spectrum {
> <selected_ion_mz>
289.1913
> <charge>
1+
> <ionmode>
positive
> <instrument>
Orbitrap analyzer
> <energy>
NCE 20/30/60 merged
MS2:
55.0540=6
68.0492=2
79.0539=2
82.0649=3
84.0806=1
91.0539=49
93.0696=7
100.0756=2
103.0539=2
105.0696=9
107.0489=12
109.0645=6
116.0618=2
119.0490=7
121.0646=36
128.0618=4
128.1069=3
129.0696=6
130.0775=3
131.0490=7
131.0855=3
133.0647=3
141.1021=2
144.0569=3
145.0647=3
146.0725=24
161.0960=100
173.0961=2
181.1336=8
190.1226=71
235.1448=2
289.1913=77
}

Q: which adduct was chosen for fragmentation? [M+H]+. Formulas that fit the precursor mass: C17H24N2O2 (+0.9 ppm), C10H24N8S (-1.5 ppm), C7H22F2N8O2 (+2.2 ppm), C12H25ClN6 (+3.8 ppm), C15H29O3P (-4.9 ppm); 6 CHNOPSFCl formulas within 5 ppm. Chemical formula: C17H24N2O2. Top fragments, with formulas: 190.1226 C12H16NO+, 161.0960 C11H13O+, 91.0539 C7H7+. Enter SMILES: COc1ccccc1C1CCCN1CC(=O)NCC1CC1.
